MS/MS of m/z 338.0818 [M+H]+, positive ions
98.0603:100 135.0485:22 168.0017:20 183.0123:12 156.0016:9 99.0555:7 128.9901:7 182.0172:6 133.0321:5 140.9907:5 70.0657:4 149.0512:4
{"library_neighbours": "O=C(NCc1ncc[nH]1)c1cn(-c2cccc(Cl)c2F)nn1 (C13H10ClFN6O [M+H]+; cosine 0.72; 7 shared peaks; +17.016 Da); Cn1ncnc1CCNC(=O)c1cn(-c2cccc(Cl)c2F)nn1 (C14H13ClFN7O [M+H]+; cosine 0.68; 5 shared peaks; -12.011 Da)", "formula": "C14H13ClFN5O2", "precursor_ion": "C14H14ClFN5O2+", "fragments": "128.9901 C6H3ClF+; 99.0555 C4H7N2O+; 98.0603 C5H8NO+; 70.0657 C4H8N+", "smiles": "CN1CC(NC(=O)c2cn(-c3cccc(Cl)c3F)nn2)CC1=O", "name": "1-(3-chloro-2-fluorophenyl)-N-(1-methyl-5-oxopyrrolidin-3-yl)-1H-1,2,3-triazole-4-carboxamide", "instrument": "Bruker timsTOF Pro 2", "collision_energy": "60 eV", "ccs": "182.4"}
